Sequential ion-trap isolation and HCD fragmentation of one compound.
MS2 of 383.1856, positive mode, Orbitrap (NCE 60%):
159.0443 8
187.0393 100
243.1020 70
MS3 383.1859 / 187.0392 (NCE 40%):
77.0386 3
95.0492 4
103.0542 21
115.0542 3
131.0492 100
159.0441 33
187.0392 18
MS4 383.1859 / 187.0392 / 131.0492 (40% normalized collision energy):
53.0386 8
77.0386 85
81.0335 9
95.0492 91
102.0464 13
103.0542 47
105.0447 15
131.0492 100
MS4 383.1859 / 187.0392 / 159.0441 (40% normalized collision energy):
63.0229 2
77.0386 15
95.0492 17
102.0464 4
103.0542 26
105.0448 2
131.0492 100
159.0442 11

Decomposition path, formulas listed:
C23H27O5+, minus C12H20O2 gives C11H7O3+, minus C2O2 gives C9H7O+
C23H27O5+, minus C12H20O2 gives C11H7O3+, minus CO gives C10H7O2+
{"adduct": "[M+H]+", "formula": "C23H26O5", "smiles": "CC1(C)CC(=O)C2=C(C1)OC1=C(C(=O)CC(C)(C)C1)C2c1ccc(O)cc1O"}
